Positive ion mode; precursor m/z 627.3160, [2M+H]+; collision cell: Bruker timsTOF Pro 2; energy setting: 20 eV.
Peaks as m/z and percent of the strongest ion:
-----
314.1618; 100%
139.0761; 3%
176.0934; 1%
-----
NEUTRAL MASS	313.1539
PRECURSOR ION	C32H39N10O4+
FRAGMENTS	314.1618 C16H20N5O2+
FORMULA	C16H19N5O2
RDBE	10
GROUPS	amide, benzene ring
SMILES	O=C(Nc1ccc(Cc2nnn[nH]2)cc1)C1CC12CCOCC2
